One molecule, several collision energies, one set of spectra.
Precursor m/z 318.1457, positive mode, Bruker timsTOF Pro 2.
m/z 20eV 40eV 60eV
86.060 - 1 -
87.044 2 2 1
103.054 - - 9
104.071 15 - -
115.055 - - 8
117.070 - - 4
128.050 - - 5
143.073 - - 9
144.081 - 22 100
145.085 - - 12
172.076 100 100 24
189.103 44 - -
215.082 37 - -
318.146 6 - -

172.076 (C11H10NO+) is most intense at low collision energy but is overtaken by 144.081 (C10H10N+) at high collision energy.
ADDUCT	[M+H]+
FRAGMENTS	215.082 C12H11N2O2+, 189.103 C11H13N2O+, 172.076 C11H10NO+, 144.081 C10H10N+, 104.071 C4H10NO2+
FORMULA	C16H19N3O4
SMILES	Cn1c(=O)c(CNC(=O)NCCCC(=O)O)cc2ccccc21
